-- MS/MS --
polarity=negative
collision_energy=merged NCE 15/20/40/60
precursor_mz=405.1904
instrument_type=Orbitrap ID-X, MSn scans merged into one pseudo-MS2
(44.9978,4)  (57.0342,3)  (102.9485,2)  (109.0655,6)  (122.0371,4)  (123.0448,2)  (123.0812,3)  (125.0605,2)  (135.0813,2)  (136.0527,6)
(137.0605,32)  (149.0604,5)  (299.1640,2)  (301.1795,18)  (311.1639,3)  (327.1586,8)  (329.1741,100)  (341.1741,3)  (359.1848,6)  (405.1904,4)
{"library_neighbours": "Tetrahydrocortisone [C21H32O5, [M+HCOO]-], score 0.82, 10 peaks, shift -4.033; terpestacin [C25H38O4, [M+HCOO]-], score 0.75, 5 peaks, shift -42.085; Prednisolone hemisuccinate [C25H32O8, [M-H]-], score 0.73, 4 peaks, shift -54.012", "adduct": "[M+HCOO]-", "neutral_mass": "360.1937", "formula": "C21H28O5", "precursor_ion": "C22H29O7-", "fragments": "329.1741 C20H25O4-; 327.1586 C20H23O4-; 301.1795 C19H25O3-; 137.0605 C8H9O2-; 109.0655 C7H9O-", "rdbe": "8", "class": "Steroids and steroid derivatives / Hydroxysteroids", "np_class": "Terpenoids > Steroids", "smiles": "CC12CCC(=O)C=C1CCC1C2C(=O)CC2(C)C1CCC2(O)C(=O)CO", "name": "cortisone", "main_genus": "Homo"}
